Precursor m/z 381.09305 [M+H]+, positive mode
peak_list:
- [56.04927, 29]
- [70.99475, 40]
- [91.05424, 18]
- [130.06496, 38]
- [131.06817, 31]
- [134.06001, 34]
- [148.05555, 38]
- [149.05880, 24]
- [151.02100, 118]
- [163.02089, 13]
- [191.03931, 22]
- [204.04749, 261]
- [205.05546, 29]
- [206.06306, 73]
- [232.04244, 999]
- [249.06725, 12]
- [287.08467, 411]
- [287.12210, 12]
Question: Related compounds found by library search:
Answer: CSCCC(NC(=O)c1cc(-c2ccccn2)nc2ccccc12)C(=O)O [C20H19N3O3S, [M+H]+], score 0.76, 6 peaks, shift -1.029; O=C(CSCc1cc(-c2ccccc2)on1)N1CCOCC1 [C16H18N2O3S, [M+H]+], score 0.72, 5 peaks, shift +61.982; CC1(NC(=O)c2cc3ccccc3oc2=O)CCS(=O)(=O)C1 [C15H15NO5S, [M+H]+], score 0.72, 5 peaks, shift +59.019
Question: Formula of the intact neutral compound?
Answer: C17H20N2O4S2
Question: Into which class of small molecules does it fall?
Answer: Organic acids and derivatives > Carboxylic acids and derivatives > Amino acids, peptides, and analogues
Question: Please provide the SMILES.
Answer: COc1cccc(-c2nc(C)c(C(=O)NC(CCSC)C(=O)O)s2)c1
Question: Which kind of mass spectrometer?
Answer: Orbitrap ID-X
Question: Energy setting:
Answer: NCE 45%
